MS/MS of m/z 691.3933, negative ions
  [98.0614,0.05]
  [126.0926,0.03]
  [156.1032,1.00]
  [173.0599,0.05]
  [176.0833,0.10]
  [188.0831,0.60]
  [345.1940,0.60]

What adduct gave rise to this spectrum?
[2M-H]-
Which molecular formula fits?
C18H26N4O3
Structure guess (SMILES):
C(C)C1CC(C(=O)NCc2c(C)nc3c(c2C)c(=O)[nH]n3C)CCO1
Instrument:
Bruker timsTOF Pro 2
Energy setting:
60 eV
CCS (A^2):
263.4
